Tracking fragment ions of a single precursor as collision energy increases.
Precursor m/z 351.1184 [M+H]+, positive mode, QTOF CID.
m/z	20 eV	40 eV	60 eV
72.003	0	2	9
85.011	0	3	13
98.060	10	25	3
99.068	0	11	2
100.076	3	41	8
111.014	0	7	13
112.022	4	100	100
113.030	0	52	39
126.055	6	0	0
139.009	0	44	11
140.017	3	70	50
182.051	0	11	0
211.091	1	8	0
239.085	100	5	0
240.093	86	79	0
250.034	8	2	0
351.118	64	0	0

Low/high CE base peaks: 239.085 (C11H15N2O2S+) / 112.022 (C5H6NS+).
For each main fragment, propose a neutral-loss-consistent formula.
240.093 C11H16N2O2S+; 239.085 C11H15N2O2S+; 182.051 C8H10N2OS+; 140.017 C6H6NOS+; 139.009 C6H5NOS+; 113.030 C5H7NS+; 112.022 C5H6NS+; 111.014 C5H5NS+
Provide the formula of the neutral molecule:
C17H19FN2O3S
Any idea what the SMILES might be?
N1(C(=O)c2sc(COc3ccc(F)cc3)nc2C)CCOC(C)C1
Compound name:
4-{2-[(4-fluorophenoxy)methyl]-4-methyl-1,3-thiazole-5-carbonyl}-2-methylmorpholine
